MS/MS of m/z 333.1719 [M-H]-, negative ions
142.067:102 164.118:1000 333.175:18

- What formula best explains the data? C20H22N4O
- Main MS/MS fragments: 164.118 C9H14N3-, 142.067 C10H8N-
- Putative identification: 4-[(1H-imidazol-2-yl)methyl]-1-(5-phenyl-1H-pyrrole-2-carbonyl)piperidine
- Structure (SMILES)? O=C(c1ccc(-c2ccccc2)[nH]1)N1CCC(Cc2ncc[nH]2)CC1
- Instrument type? Bruker timsTOF Pro 2
- Which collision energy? 40 eV
- Collision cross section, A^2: 191.5
